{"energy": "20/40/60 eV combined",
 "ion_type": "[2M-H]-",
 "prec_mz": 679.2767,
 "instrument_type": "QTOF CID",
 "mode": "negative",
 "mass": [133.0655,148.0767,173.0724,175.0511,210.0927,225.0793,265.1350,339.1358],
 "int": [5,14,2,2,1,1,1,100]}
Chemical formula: C19H20N2O4. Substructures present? carboxylic acid, amide, benzene ring, pyridine. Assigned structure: Cc1cc(C(=O)O)cc(C(=O)N(C)C2CCOC2c2cccnc2)c1.
